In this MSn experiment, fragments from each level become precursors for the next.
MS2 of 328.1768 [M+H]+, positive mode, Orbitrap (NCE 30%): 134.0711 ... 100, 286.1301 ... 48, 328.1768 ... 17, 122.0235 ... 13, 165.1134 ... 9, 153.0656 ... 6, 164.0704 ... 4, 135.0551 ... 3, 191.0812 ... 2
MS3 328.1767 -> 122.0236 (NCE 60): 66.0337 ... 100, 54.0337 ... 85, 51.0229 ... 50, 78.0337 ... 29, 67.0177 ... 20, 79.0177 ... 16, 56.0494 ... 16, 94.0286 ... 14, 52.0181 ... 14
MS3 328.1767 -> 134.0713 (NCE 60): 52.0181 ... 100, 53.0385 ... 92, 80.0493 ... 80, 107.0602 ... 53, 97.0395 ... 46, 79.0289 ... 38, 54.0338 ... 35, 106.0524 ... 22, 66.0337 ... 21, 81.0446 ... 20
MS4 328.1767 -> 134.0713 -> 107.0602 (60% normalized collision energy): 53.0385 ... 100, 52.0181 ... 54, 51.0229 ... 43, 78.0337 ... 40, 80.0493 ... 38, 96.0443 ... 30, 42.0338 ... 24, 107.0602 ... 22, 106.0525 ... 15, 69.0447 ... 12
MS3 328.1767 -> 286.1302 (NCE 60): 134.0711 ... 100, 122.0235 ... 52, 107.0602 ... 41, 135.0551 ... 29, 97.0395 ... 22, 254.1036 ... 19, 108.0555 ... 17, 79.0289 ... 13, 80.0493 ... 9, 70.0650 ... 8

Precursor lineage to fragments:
C17H22N5O2+ -(C11H18N4)-> C6H4NO2+
C17H22N5O2+ -(C10H14N2O2)-> C7H8N3+ -(CHN)-> C6H7N2+
C17H22N5O2+ -(C3H6)-> C14H16N5O2+
1. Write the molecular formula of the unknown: C17H21N5O2
2. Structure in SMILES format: c1nccnc1N1CC(N(C)C(=O)c2ccc(OC(C)C)nc2)C1
